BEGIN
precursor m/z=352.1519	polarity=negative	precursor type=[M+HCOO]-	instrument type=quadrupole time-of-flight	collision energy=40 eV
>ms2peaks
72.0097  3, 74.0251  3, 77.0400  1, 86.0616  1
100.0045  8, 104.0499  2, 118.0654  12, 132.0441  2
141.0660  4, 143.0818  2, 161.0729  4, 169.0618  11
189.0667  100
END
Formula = C15H21N3O4
Rdbe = 7
Groups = amide; alcohol; urea; benzene ring; morpholine
Smiles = O=C(NCC(=O)N1CCOCC1)NC(CO)c1ccccc1
Name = 1-[(1S)-2-hydroxy-1-phenylethyl]-3-[2-(morpholin-4-yl)-2-oxoethyl]urea
